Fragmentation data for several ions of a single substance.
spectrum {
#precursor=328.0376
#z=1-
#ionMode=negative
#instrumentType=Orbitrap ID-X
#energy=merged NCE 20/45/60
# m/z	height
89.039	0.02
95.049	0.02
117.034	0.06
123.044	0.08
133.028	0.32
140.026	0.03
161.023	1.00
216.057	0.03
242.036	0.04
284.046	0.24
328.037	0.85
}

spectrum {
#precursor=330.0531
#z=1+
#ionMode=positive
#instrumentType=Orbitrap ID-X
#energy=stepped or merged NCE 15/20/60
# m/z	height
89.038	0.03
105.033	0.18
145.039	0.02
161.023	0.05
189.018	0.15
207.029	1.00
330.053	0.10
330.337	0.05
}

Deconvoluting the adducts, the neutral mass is 329.0449 from 328.0376 as [M-H]-, 329.0458 from 330.0531 as [M+H]+.
{"formula": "C17H12ClNO4", "fragments": "from the [M+H]+ precursor, 189.018 C10H5O4+, 161.023 C9H5O3+", "smiles": "Cc1ccc(Cl)cc1NC(=O)c1cc2ccc(O)cc2oc1=O", "name": "N-(5-chloro-2-methylphenyl)-7-hydroxy-2-oxo-2H-chromene-3-carboxamide"}
